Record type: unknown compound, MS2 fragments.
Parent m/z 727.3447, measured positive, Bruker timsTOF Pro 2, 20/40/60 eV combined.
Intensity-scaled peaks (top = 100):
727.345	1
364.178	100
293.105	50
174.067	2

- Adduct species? [2M+H]+
- Identify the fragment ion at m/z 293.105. C16H13N4O2+
- Candidate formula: C20H21N5O2
- DBE: 13
- Give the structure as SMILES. Cc1nn(C)c2ncc(C(=O)Nc3cccc(C(=O)N4CCCC4)c3)cc12
- Best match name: 1,3-dimethyl-N-[3-(pyrrolidine-1-carbonyl)phenyl]-1H-pyrazolo[3,4-b]pyridine-5-carboxamide
